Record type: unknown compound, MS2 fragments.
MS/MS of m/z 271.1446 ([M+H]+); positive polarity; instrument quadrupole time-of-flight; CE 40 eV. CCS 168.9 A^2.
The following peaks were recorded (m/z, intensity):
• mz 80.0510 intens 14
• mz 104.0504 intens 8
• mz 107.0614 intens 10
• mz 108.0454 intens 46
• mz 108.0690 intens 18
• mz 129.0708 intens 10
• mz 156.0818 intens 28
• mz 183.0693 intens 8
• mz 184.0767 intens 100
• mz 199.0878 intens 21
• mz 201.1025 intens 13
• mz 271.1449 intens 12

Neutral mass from [M+H]+: 271.1446 - 1.0073 = 270.1373 Da.
Formula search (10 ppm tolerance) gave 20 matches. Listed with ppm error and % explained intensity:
C16H18N2O2 +1.8 ppm, 100%
C11H19ClN6 +5.0 ppm, 81%
C9H15FN8O +7.5 ppm, 100%
Parsimony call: C16H18N2O2 (+1.8 ppm, RDBE 9) beats C9H15FN8O, which covers the fragments equally but needs more heteroatom kinds.
Identify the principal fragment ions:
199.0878 C12H11N2O+, loss of C4H8O
184.0767 C12H10NO+, loss of C4H9NO
156.0818 C11H10N+, loss of C5H9NO2
108.0690 C6H8N2+, loss of C10H11O2
108.0454 C6H6NO+, loss of C10H13NO
Structural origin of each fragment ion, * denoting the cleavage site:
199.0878 *NCc1ccc(Oc2ccccc2)nc1
184.0767 *Cc1ccc(Oc2ccccc2)nc1
108.0690 *NCc1ccc(*)nc1
108.0454 *Cc1ccc(O*)nc1
The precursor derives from N-[(6-phenoxypyridin-3-yl)methyl]butanamide (C16H18N2O2), SMILES C(CC)C(=O)NCc1ccc(Oc2ccccc2)nc1.
